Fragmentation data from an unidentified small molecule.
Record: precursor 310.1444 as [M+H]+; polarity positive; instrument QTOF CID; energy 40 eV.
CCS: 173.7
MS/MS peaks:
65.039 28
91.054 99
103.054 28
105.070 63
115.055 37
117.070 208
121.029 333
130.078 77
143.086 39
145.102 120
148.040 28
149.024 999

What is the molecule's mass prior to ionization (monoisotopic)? 309.1365
Looking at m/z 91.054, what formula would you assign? C7H7+
Precursor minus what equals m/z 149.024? C11H15N
Determine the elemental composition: C19H19NO3
Unsaturation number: 11
Structure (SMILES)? CCC1c2ccccc2CCN1C(=O)c1cccc(C(=O)O)c1
